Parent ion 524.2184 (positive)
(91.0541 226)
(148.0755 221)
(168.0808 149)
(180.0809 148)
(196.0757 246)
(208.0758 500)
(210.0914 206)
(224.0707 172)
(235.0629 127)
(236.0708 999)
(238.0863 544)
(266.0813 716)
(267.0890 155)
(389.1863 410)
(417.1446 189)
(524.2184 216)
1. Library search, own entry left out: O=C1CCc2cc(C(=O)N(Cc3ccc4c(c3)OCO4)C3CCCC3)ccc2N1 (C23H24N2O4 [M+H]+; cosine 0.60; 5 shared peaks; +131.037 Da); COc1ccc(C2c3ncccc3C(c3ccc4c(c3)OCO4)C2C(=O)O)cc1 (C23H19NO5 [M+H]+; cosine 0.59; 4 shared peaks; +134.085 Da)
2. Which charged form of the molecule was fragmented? [M+H]+
3. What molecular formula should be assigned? C31H29N3O5
4. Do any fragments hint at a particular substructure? 91.0541 = benzyl/tropylium
5. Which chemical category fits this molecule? Diazanaphthalenes / Benzodiazines
6. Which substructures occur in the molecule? amide, lactam, phenol, methoxy, aniline nitrogen, benzene ring
7. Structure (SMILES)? COc1ccc(C2Nc3cccc(O)c3C(=O)N2Cc2ccccc2)cc1COc1ccc(NC(C)=O)cc1
8. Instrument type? Orbitrap ID-X, MSn scans merged into one pseudo-MS2
9. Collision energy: stepped or merged NCE 20/30/40/60
